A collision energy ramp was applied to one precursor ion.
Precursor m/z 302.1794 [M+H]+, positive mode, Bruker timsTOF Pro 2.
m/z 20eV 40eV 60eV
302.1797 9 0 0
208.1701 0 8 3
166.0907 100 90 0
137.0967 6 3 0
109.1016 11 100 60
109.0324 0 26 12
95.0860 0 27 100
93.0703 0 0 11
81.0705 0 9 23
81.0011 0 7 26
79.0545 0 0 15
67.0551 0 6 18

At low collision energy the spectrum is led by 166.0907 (C6H16NO2S+); at high energy, 95.0860 (C7H11+) takes over.
Question: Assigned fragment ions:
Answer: 166.0907 C6H16NO2S+; 109.1016 C8H13+; 109.0324 C3H9O2S+; 95.0860 C7H11+; 93.0703 C7H9+; 81.0705 C6H9+; 81.0011 CH5O2S+; 79.0545 C6H7+
Question: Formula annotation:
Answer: C15H27NO3S
Question: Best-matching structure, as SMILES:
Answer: CCS(=O)(=O)CC(C)N(C)C(=O)CC1CC2CCC1C2
Question: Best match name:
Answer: 2-{bicyclo[2.2.1]heptan-2-yl}-N-[1-(ethanesulfonyl)propan-2-yl]-N-methylacetamide
